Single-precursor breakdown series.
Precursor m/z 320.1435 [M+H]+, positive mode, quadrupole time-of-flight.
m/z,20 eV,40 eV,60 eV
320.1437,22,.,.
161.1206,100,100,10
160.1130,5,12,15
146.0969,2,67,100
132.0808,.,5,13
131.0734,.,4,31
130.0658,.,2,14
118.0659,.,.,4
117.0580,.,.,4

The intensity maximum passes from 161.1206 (C11H15N+) at low energy to 146.0969 (C10H12N+) at high energy.
For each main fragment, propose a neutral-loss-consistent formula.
161.1206 C11H15N+; 160.1130 C11H14N+; 146.0969 C10H12N+; 132.0808 C9H10N+; 131.0734 C9H9N+; 130.0658 C9H8N+
Which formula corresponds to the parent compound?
C16H21N3O2S
SMILES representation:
CCc1cccc2c1N(S(=O)(=O)c1cn(C)c(C)n1)CCC2
